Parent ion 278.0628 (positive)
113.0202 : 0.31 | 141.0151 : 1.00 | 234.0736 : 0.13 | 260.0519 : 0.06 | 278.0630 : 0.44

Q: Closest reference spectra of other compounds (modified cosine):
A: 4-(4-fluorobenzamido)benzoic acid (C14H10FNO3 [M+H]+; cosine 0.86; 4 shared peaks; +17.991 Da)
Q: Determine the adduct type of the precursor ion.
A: [M+H]+
Q: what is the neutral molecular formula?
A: C14H9F2NO3
Q: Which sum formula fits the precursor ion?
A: C14H10F2NO3+
Q: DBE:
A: 10
Q: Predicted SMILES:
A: c1(F)cccc(F)c1C(=O)Nc1ccc(C(=O)O)cc1
Q: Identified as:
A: 4-(2,6-difluorobenzamido)benzoic acid
Q: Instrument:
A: Bruker timsTOF Pro 2
Q: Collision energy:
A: stepped 20/40/60 eV
Q: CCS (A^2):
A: 156.9
